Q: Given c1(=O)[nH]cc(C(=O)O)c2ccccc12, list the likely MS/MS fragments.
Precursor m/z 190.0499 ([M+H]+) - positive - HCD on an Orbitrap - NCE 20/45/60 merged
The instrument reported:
Ion m/z	rel_int %	Annotation
190.0500	100.0	C10H8NO3+
89.0382	40.2
172.0392	25.8	C10H6NO2+
116.0491	20.5	C8H6N+
128.0490	17.8	C9H6N+
144.0440	12.3	C9H6NO+
162.0546	8.1	C9H8NO2+
146.0598	6.2	C9H8NO+
95.0488	4.5
91.0539	4.1
134.0596	3.9
119.0488	3.3
117.0330	2.5
